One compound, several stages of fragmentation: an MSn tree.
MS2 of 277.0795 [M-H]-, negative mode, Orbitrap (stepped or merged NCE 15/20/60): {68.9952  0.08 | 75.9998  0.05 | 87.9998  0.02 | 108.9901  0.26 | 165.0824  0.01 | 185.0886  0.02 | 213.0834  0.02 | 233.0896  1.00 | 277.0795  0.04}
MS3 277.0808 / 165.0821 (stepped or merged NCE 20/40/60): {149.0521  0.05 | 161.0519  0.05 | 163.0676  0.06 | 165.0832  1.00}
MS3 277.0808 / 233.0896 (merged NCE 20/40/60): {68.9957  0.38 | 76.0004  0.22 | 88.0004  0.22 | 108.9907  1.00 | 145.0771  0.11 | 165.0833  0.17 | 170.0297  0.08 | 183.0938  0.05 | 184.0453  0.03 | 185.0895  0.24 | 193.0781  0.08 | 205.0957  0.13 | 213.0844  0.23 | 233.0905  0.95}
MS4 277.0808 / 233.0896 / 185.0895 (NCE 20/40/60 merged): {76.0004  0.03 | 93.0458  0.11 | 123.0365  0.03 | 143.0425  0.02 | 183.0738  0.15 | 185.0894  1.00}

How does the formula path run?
C11H12F3N2O3-, minus CO2 gives C10H12F3N2O-, minus CHFO gives C9H11F2N2-
- Determine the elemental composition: C11H13F3N2O3
- Deduced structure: CC1CCCN(c2nc(C(F)(F)F)c(C(=O)O)o2)C1
- Title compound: 2-(3-Methylpiperidin-1-yl)-4-(trifluoromethyl)oxazole-5-carboxylic acid
